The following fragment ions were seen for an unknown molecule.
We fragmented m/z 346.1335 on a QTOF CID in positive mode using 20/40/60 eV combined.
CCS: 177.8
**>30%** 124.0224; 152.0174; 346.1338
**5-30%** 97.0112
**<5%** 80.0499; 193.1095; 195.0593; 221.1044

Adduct [M+H]+ -> M = 346.1335 - 1.0073 = 345.1262 Da
Accurate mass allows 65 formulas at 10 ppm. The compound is C16H19N5O2S (+0.8 ppm, 10 rings plus double bonds).
Main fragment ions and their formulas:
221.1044 C10H13N4O2+, loss of C6H7NS
152.0174 C7H6NOS+, loss of C9H14N4O
124.0224 C6H6NS+, loss of C10H14N4O2
Candidate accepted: COc1ccnc(N2CCN(C(=O)c3cnc(C4CC4)s3)CC2)n1, C16H19N5O2S.
